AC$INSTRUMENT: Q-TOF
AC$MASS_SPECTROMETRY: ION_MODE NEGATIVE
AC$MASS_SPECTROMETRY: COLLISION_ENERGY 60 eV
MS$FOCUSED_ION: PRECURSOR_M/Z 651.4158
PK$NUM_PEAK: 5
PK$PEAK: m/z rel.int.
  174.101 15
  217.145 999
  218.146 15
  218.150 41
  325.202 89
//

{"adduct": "[2M-H]-", "formula": "C19H26N4O", "precursor_ion": "C38H51N8O2-", "smiles": "O=C(C=C1CCCC1)N1CC(c2nc(C3CC3)n[nH]2)C(C2CC2)C1"}
